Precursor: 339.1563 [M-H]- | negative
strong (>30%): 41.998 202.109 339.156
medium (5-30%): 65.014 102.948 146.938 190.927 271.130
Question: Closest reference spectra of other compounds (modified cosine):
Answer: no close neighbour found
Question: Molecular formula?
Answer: C17H20N6O2
Question: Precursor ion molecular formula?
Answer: C17H19N6O2-
Question: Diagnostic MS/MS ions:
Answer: 41.998 = cyanate
Question: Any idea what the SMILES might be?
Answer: Cc1cc(C)n(-c2cc(NCCNC(=O)c3ccco3)nc(C)n2)n1
Question: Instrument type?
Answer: Orbitrap ID-X
Question: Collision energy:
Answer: NCE 20/30/60 merged
